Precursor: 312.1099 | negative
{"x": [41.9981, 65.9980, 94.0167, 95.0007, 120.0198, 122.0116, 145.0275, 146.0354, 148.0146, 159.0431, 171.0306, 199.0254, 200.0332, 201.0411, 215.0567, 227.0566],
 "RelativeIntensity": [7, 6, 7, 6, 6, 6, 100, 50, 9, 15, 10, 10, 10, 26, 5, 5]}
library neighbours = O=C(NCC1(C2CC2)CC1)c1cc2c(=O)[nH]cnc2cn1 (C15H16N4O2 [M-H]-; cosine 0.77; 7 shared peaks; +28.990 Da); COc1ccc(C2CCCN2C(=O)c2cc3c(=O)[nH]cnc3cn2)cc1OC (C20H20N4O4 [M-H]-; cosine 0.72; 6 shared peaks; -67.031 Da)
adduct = [M-H]-
formula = C15H15N5O3
fragments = 201.0411 C9H5N4O2-, 200.0332 C9H4N4O2-, 199.0254 C9H3N4O2-, 171.0306 C8H3N4O-, 146.0354 C7H4N3O-, 145.0275 C7H3N3O-, 65.9980 C3NO-, 41.9981 CNO-
groups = amide; lactam; pyridine; piperazine; pyrimidine
name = 1-cyclopropyl-4-{4-oxo-3H,4H-pyrido[3,4-d]pyrimidine-6-carbonyl}piperazin-2-one
smiles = O=C(c1cc2c(=O)nc[nH]c2cn1)N1CCN(C2CC2)C(=O)C1
instrument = Orbitrap ID-X
collision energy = NCE 60
